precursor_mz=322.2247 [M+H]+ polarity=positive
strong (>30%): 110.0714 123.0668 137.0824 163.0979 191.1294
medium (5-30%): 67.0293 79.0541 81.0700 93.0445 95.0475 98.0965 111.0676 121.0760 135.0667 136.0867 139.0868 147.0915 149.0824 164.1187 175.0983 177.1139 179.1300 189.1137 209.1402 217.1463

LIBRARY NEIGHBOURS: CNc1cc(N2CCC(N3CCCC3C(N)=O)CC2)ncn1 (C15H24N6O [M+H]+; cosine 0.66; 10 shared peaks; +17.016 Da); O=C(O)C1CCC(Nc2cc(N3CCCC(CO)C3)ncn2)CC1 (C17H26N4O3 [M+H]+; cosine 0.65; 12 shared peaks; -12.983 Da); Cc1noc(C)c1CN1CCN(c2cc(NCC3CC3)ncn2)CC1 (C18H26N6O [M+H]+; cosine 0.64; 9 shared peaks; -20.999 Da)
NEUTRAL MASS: 321.2165
FORMULA: C16H27N5O2
FRAGMENTS: 191.1294 C10H15N4+; 137.0824 C6H9N4+; 123.0668 C5H7N4+
SMILES: CCC(CO)Nc1cc(N2CCCC(CNC(C)=O)C2)ncn1
INSTRUMENT: Bruker timsTOF Pro 2
COLLISION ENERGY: 60 eV
CCS: 177.2
